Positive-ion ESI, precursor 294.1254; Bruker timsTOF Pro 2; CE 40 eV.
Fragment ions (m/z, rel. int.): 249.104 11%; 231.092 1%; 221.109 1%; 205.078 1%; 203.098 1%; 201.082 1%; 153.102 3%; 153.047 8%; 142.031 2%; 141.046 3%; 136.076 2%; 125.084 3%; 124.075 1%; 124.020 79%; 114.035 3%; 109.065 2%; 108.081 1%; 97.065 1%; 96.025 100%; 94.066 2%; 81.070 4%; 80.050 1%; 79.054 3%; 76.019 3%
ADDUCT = [M+H]+
FORMULA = C14H16FN3O3
GROUPS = amide, pyridine, pyrrolidine, aryl fluoride
SMILES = c1nc(C(=O)N2CC3COCCC3(C(N)=O)C2)ccc1F
